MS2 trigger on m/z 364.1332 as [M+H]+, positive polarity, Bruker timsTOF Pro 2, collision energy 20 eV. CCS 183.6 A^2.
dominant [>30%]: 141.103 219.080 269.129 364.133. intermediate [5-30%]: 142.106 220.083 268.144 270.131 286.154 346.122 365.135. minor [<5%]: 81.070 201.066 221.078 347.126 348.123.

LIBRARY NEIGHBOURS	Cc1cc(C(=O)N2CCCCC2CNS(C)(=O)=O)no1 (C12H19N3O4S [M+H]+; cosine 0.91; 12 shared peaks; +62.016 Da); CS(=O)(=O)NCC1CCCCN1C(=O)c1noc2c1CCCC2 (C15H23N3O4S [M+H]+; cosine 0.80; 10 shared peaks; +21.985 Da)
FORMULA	C17H21N3O4S
FRAGMENTS	346.122 C17H20N3O3S+, 286.154 C16H20N3O2+, 269.129 C16H17N2O2+, 268.144 C16H18N3O+, 219.080 C8H15N2O3S+, 201.066 C11H9N2O2+, 141.103 C7H13N2O+
SMILES	CS(=O)(=O)NCC1CCCCN1C(=O)c1cc(-c2ccccc2)on1
